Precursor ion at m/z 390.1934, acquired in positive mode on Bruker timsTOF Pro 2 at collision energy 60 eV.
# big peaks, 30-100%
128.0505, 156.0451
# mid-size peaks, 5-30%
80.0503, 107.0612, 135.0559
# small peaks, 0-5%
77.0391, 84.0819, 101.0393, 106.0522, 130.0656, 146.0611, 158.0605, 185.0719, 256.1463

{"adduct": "[M+H]+", "formula": "C22H23N5O2", "smiles": "CC1C(NC(=O)C2CC2c2c[nH]cn2)CCN1C(=O)c1cncc2ccccc12"}
